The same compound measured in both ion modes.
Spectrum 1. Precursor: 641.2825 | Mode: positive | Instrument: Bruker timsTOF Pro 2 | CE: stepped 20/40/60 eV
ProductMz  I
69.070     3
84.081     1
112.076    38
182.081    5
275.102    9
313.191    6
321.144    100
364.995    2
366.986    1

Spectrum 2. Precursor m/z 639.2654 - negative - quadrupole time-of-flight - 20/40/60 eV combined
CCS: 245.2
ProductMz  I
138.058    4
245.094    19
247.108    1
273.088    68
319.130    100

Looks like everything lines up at 320.1376 from 641.2825 as [2M+H]+; 320.1363 from 639.2654 as [2M-H]- neutral.
Formula	C16H20N2O5
Fragments	from the [2M+H]+ precursor, 321.144 C16H21N2O5+; 275.102 C14H15N2O4+; 182.081 C9H12NO3+; 112.076 C6H10NO+
Smiles	CCOC(=O)c1cc(NC(=O)C2CCCCC(=O)N2)ccc1O
